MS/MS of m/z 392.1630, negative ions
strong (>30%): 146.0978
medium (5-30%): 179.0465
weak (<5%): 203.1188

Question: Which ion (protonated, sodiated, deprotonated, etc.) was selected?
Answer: [M+HCOO]-
Question: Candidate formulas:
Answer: C18H22FN3O3 (+0.8 ppm), C14H21N9S (+2.1 ppm), C10H27ClFN7OS (-6.4 ppm); 49 CHNOPSFCl formulas within 10 ppm
Question: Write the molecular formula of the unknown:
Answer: C18H22FN3O3
Question: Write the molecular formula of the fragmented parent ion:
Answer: C19H23FN3O5-
Question: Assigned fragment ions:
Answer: 203.1188 C12H15N2O-; 179.0465 C8H7N2O3-; 146.0978 C10H12N-
Question: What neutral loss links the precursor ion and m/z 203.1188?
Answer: C7H8FNO4
Question: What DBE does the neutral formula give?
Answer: 9
Question: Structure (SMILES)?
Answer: CC(C)(CNC(=O)CNC(=O)NCc1ccco1)c1ccccc1F
Question: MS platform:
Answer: Bruker timsTOF Pro 2
Question: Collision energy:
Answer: 40 eV
Question: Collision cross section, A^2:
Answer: 189.2
